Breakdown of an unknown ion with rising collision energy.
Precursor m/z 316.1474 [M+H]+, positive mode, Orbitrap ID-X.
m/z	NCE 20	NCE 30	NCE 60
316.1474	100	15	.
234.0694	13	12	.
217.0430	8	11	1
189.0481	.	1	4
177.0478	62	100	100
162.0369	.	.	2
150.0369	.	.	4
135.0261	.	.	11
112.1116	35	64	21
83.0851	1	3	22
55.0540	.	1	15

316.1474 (C17H22N3OS+) dominates at low energy and 177.0478 (C9H9N2S+) at high energy.
1. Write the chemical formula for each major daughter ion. 234.0694 C11H12N3OS+, 217.0430 C11H9N2OS+, 177.0478 C9H9N2S+, 112.1116 C7H14N+, 83.0851 C6H11+, 55.0540 C4H7+
2. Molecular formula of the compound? C17H21N3OS
3. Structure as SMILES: O=C(CNC1CCCCC1)Nc1nc(-c2ccccc2)cs1
4. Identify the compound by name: 2-(cyclohexylamino)-N-(4-phenyl-1,3-thiazol-2-yl)acetamide
